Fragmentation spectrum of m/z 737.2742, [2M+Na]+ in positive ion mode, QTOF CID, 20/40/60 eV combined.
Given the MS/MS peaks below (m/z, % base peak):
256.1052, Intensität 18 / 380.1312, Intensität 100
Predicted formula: C15H18F3N5O2
